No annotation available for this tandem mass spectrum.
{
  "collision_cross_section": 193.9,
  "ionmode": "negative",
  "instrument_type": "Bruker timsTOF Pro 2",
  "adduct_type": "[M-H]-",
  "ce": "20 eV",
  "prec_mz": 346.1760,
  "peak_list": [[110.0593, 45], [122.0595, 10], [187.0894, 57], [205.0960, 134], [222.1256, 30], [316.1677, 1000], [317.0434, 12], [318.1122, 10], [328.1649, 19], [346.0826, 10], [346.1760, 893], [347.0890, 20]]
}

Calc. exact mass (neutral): 347.1845. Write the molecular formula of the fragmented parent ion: C18H24N3O4-. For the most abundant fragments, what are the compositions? 316.1677 C17H22N3O3-, 187.0894 C11H11N2O-. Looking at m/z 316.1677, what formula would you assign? C17H22N3O3-. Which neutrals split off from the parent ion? CH2O (formaldehyde) to 316.1677. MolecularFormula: C18H25N3O4. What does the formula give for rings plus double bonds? 8. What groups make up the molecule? amide; alcohol. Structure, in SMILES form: O=C(CC1=CCOCC1)NCC1CC(c2nc(C3CC3)no2)CC1O.
